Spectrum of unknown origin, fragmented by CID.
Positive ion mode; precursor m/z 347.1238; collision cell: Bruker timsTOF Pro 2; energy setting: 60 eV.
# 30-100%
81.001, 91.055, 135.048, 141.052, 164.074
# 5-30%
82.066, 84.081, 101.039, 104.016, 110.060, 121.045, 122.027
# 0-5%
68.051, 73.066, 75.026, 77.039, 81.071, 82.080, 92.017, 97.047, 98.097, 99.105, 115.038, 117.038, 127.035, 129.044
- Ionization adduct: [M+H]+
- Give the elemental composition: C15H20F2N2O3S
- Structure, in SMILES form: c1cc(C(F)F)ccc1CNC(=O)N1CCS(=O)(=O)CC(C)C1
